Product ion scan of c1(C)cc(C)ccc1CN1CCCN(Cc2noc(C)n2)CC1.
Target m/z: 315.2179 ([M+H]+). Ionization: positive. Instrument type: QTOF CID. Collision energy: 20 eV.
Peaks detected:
S over 30%: 315.218, 119.086
M 5 to 30%: 195.124, 113.108, 231.186, 197.140, 111.092
Ion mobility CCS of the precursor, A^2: 174.9
